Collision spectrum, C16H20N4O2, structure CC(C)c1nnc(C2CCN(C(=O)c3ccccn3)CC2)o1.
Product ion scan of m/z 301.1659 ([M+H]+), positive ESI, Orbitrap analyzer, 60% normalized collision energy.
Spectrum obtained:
78.0335 14 C5H4N+
82.0648 6 C5H8N+
96.0440 100 C5H6NO+
106.0284 2 C6H4NO+
124.0389 14
